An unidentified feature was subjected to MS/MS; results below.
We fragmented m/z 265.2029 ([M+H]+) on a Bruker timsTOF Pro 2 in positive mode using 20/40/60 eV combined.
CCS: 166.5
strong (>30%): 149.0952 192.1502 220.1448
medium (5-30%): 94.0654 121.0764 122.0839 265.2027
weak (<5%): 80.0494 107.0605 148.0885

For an [M+H]+ ion, the uncharged species has mass 265.2029 - 1.0073 = 264.1956 Da.
Filtering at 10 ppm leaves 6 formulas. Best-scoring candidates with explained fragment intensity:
C11H25FN4O2 -2.0 ppm, 2%
C14H24N4O +2.3 ppm, 100%
C7H21FN10 +8.2 ppm, 4%
Selected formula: C14H24N4O (error +2.3 ppm, RDBE 5).
Breaking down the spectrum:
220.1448 C12H18N3O+, loss of dimethylamine or ethylamine (C2H7N)
192.1502 C11H18N3+, loss of C3H7NO
148.0885 C8H10N3+, loss of C6H15NO
122.0839 C7H10N2+, loss of C7H15N2O
121.0764 C7H9N2+, loss of C7H16N2O
107.0605 C6H7N2+, loss of C8H18N2O
Bond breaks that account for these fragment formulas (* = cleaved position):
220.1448 *C(=O)CNc1nc(C)c(CC(C)C)c(C)n1
192.1502 *CNc1nc(C)c(CC(C)C)c(C)n1
148.0885 *CNc1nc(C)c(C*)c(C)n1
122.0839 *Cc1c(C)nc(*)nc1C
The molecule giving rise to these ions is CCNC(=O)CNc1nc(C)c(CC(C)C)c(C)n1 (C14H24N4O).
